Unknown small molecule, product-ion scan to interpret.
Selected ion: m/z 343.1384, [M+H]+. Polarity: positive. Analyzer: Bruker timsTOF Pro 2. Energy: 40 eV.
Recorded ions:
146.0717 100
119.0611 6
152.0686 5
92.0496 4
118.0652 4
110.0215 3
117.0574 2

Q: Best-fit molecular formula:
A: C15H17F3N4O2
Q: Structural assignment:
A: Cc1cnc2c(cnn2CC(=O)N(CC(F)(F)F)C2CCOC2)c1
